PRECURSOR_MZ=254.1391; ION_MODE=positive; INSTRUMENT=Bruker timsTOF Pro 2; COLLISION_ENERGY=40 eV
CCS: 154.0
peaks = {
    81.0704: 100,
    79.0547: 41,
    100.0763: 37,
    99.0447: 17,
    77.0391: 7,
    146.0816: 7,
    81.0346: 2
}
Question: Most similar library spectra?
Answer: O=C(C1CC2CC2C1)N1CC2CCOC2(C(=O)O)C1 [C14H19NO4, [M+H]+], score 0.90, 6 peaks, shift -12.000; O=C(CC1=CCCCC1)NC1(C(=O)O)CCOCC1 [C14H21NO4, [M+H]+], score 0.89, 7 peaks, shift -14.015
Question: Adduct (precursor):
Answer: [M+H]+
Question: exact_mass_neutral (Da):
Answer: 253.1314
Question: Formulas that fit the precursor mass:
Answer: C13H19NO4 (+1.6 ppm), C14H15N5 (-3.6 ppm), C11H16FN5O (-8.2 ppm); 9 CHNOPSFCl formulas within 10 ppm
Question: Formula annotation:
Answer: C13H19NO4
Question: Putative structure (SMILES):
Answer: O=C(NC1(C(=O)O)CCOCC1)C1CC=CCC1
Question: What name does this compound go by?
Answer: 4-(cyclohex-3-ene-1-amido)oxane-4-carboxylic acid
